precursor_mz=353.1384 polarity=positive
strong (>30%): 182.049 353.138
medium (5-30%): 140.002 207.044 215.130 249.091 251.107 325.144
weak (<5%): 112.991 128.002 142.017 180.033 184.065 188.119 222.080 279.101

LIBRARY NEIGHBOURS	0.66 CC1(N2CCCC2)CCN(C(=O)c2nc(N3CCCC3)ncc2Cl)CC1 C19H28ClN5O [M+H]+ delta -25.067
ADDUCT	[M+H]+
FORMULA	C16H21ClN4O3
FRAGMENTS	325.144 C15H22ClN4O2+; 251.107 C12H16ClN4+; 249.091 C12H14ClN4+; 222.080 C11H13ClN3+; 215.130 C12H15N4+; 182.049 C8H9ClN3+; 140.002 C5H3ClN3+; 112.991 C4H2ClN2+
RDBE	8
SMILES	CC(CN(C(=O)c1nc(N2CCCC2)ncc1Cl)C1CC1)C(=O)O
INSTRUMENT	Bruker timsTOF Pro 2
COLLISION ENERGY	20/40/60 eV combined
CCS	180.9
